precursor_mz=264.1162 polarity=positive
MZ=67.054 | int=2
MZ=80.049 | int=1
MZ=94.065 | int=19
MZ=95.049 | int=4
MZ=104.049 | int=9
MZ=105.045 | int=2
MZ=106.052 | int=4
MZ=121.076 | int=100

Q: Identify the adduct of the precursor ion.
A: [M]+
Q: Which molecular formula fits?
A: C13H18N3OS+
Q: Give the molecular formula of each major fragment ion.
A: 121.076 C7H9N2+; 104.049 C7H6N+; 94.065 C6H8N+
Q: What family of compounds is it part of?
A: Organoheterocyclic compounds > Pyridines and derivatives > Aminopyridines and derivatives
Q: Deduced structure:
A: Cc1ccc(C[n+]2csc(CCO)c2C)c(N)n1
Q: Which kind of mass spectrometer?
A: Orbitrap ID-X
Q: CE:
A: stepped or merged NCE 15/20/60
